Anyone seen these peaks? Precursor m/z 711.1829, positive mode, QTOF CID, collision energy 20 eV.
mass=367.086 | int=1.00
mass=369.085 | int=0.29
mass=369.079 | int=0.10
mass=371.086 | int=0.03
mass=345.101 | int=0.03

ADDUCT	[2M+Na]+
FORMULA	C15H21ClN2O3S
